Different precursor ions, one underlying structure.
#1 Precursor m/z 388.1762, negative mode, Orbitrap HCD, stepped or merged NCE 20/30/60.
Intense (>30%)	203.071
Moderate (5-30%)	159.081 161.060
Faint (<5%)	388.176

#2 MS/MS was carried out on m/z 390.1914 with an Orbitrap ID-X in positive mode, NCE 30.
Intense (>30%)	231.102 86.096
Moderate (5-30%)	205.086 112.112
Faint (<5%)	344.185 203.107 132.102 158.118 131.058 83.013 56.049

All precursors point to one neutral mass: 389.1835 from 388.1762 as [M-H]-; 389.1841 from 390.1914 as [M+H]+.
Formula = C21H27NO6
Fragments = from the [M-H]- precursor, 203.071 C12H11O3-, 161.060 C10H9O2-, 159.081 C11H11O-
Class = Organic acids and derivatives / Carboxylic acids and derivatives
Smiles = Cc1c(C)c2ccc(OC(C)C(=O)NC(CC(C)C)C(=O)O)c(C)c2oc1=O
